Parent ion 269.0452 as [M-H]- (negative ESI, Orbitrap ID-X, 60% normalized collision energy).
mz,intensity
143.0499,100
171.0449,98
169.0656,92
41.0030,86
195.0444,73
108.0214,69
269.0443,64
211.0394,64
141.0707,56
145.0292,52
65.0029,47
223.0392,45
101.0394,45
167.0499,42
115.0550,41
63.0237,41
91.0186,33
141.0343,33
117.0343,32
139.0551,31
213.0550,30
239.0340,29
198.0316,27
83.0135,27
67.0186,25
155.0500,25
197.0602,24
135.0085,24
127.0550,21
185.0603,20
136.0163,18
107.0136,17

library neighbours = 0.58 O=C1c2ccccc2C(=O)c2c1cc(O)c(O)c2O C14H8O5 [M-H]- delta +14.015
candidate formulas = C15H10O5 (-1.3 ppm), C6H12F2N6S2 (-3.0 ppm), C9H19O3PS2 (+4.3 ppm); 21 CHNOPSFCl formulas within 5 ppm
formula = C15H10O5
class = Flavonoids / Flavones
np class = Shikimates and Phenylpropanoids / Flavonoids / Flavonols
groups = phenol, benzene ring
smiles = O=c1c(O)c(-c2ccccc2)oc2cc(O)cc(O)c12
name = Galangin
